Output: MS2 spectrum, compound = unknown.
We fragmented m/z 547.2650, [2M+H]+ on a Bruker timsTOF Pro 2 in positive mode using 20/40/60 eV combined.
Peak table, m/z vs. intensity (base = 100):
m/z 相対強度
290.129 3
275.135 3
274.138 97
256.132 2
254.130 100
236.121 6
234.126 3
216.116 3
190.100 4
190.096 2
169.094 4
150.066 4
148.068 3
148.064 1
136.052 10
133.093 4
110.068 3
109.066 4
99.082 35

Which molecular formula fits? C12H17F2N3O2
Write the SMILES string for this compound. Cc1[nH]nc(C(F)F)c1NC(=O)C1OC(C)CC1C
